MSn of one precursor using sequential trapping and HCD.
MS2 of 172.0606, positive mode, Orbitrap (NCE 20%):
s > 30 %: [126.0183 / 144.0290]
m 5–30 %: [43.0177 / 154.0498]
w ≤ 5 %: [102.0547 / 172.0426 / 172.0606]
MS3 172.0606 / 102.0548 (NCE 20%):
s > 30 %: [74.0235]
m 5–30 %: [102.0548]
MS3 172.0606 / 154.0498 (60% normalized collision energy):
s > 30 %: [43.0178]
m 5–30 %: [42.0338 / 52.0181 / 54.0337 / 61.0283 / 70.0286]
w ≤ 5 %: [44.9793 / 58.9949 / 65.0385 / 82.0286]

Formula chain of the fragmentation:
C7H10NO4+, minus H2O gives C7H8NO3+
State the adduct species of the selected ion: [M+H]+. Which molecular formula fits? C7H9NO4. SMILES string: CCOc1oc(C)nc1C(=O)O. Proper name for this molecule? 5-Ethoxy-2-methyloxazole-4-carboxylic acid.
